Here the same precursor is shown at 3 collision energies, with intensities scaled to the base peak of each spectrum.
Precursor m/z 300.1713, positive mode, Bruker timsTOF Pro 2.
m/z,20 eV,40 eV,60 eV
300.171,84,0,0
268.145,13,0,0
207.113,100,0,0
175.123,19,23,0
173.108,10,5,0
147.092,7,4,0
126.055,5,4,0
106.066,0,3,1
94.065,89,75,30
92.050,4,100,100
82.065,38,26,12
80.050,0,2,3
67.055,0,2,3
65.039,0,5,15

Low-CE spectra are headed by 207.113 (C11H15N2O2+); high-CE spectra are headed by 92.050 (C6H6N+).
ADDUCT: [M+H]+
FRAGMENTS: 268.145 C16H18N3O+, 207.113 C11H15N2O2+, 175.123 C11H15N2+, 173.108 C11H13N2+, 94.065 C6H8N+, 92.050 C6H6N+, 82.065 C5H8N+, 65.039 C5H5+
FORMULA: C17H21N3O2
SMILES: COC(=O)c1cccn1C1CCN(Cc2cccnc2)CC1
